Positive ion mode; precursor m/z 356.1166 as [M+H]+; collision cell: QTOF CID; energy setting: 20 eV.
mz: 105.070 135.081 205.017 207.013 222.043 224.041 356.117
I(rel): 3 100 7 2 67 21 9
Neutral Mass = 355.1088
Candidate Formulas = C12H17F4N5OS (+0.9 ppm), C19H18ClN3O2 (+1.6 ppm), C15H11F2N9 (-3.4 ppm); 85 CHNOPSFCl formulas within 10 ppm
Formula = C19H18ClN3O2
Rdbe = 12
Smiles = COc1cccc(C(C)NC(=O)c2c[nH]nc2-c2ccc(Cl)cc2)c1
